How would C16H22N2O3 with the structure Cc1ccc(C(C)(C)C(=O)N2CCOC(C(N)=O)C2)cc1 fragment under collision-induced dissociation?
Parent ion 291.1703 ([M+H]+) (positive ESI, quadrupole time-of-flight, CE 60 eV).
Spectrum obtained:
peaks <- data.frame(mass = c(77.039, 79.054, 86.060, 91.054, 93.070, 103.055, 105.070, 117.070, 133.101),
  intensity = c(94, 107, 23, 62, 100, 74, 999, 28, 103))
CCS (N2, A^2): 164.2
